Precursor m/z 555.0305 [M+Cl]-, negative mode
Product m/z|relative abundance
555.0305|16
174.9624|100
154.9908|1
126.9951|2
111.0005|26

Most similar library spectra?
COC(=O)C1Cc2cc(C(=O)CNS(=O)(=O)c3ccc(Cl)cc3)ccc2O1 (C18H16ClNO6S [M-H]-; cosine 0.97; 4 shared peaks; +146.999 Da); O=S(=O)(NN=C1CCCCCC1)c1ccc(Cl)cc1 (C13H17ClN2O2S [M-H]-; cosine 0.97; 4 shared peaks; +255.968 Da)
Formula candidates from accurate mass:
C14H19ClF6N4O6S (-1.4 ppm), C20H18Cl2N8O3S (+2.2 ppm), C20H17ClF4N4O4S (+3.0 ppm), C25H11F3N4O6 (-3.8 ppm), C15H15ClF6N8O2S (-3.9 ppm); 336 CHNOPSFCl formulas within 5 ppm
Molecular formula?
C20H17ClF4N4O4S
Into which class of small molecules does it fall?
Oxadiazoles
Structure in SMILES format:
NC(=O)C(CCC(F)(F)F)N(Cc1ccc(-c2ncon2)cc1F)S(=O)(=O)c1ccc(Cl)cc1
Annotated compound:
Avagacestat
Instrument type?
Orbitrap ID-X
Collision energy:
NCE 15/20/60 merged
